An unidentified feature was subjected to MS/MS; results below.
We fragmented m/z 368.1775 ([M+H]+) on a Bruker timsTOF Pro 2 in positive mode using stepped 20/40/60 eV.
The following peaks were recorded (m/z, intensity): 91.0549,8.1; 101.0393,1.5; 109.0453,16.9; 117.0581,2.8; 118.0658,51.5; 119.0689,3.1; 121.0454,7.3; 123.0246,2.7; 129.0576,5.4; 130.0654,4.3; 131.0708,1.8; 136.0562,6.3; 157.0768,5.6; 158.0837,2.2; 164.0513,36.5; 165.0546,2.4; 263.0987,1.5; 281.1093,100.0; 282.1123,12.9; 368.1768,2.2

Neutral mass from [M+H]+: 368.1775 - 1.0073 = 367.1702 Da.
Mass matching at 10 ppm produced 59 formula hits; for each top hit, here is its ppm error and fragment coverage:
C21H22FN3O2 +1.7 ppm, 93%
C11H20F3N9O2 +2.8 ppm, 76%
C16H22F5N3O +5.2 ppm, 72%
C14H19F2N9O +5.9 ppm, 93%
C16H25N5O3S +6.6 ppm, 83%
Fragments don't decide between C21H22FN3O2 and C14H19F2N9O here. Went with C21H22FN3O2 (+1.7 ppm, RDBE 12).
Assigned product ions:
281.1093 C17H14FN2O+, loss of morpholine (C4H9NO)
164.0513 C9H7FNO+, loss of C12H16N2O
136.0562 C8H7FN+, loss of C13H16N2O2
130.0654 C9H8N+, loss of C12H15FN2O2
129.0576 C9H7N+, loss of C12H16FN2O2
109.0453 C7H6F+, loss of C14H17N3O2; fluorobenzyl
For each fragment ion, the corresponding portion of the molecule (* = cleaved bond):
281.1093 *Cc1ccccc1NCc1ncc(-c2ccc(F)cc2)o1
164.0513 *c1ncc(-c2ccc(F)cc2)o1
Solution: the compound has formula C21H22FN3O2 and SMILES Fc1ccc(-c2cnc(CNc3ccccc3CN3CCOCC3)o2)cc1.
